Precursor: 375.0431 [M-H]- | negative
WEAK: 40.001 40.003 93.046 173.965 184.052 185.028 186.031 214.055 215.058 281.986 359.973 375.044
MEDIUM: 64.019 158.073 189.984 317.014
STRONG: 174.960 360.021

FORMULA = C17H14Cl2N4O2
FRAGMENTS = 360.021 C16H10Cl2N4O2-, 189.984 C7H6Cl2NO-, 174.960 C6H3Cl2NO-, 158.073 C9H8N3-, 93.046 C5H5N2-, 64.019 C4H2N-
SMILES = COc1c(Cl)cc(NC(=O)c2cnn(-c3ccccn3)c2C)cc1Cl
INSTRUMENT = Orbitrap ID-X
COLLISION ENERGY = NCE 30
